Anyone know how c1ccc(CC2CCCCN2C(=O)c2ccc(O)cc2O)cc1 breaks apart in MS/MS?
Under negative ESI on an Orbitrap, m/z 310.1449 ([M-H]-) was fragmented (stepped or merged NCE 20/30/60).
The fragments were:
+++, above 30% of base peak | 91.0184 [C6H3O-], 135.0082 [C7H3O3-]
++, 5-30% | 310.1438 [C19H20NO3-], 41.0029 [C2HO-]
+, below 5% | 65.0028 [C4HO-], 49.0079
